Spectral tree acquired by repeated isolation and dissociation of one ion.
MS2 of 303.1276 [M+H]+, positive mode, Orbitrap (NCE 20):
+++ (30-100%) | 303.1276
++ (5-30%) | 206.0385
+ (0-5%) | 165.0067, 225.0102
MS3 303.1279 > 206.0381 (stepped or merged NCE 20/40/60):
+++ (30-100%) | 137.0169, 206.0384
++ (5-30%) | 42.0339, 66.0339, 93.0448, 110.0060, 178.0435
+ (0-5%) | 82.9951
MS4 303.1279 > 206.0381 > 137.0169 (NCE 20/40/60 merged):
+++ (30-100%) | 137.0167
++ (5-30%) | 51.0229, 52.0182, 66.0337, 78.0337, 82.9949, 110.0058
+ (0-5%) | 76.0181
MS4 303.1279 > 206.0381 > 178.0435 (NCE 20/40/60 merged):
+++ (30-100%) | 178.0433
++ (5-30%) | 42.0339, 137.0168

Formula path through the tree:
C15H19N4OS+ -(C6H11N)-> C9H8N3OS+ -(CO)-> C8H8N3S+
Suggest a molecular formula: C15H18N4OS. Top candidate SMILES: Cc1nc(N)c2c(C)c(C(=O)N3CCCC4CC43)sc2n1.
